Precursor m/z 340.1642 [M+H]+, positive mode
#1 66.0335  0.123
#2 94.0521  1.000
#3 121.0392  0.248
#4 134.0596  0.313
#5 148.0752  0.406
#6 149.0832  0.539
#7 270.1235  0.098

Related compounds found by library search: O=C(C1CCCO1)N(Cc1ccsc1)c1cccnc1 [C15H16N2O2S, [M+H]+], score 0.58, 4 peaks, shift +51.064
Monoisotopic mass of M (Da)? 339.1583
Neutral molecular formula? C19H21N3O3
Deduce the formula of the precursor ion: C19H22N3O3+
Which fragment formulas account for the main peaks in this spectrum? 270.1235 C15H16N3O2+; 149.0832 C9H11NO+; 148.0752 C9H10NO+; 134.0596 C8H8NO+; 121.0392 C6H5N2O+; 94.0521 C5H6N2+; 66.0335 C4H4N+
Report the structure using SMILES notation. COc1ccc2c(c1)CCN2C(=O)c1ccnc(NC(=O)C(C)C)c1
MS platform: Orbitrap ID-X
Which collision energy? NCE 60
